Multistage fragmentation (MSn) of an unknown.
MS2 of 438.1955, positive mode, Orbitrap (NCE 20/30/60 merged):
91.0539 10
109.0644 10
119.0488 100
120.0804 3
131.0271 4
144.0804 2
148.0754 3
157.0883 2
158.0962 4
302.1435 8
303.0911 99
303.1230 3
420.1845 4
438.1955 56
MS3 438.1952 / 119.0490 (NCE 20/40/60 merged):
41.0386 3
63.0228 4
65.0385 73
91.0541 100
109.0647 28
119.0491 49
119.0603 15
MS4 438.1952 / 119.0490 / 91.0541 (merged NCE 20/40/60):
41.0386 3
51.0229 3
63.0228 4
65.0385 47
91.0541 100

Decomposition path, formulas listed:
C23H28N5O2S+, minus C15H21N5OS gives C8H7O+, minus CO gives C7H7+
adduct	[M+H]+
formula	C23H27N5O2S
smiles	CCc1cccc(C)c1NC(=O)CSc1nnc(CNC(=O)c2cccc(C)c2)n1C
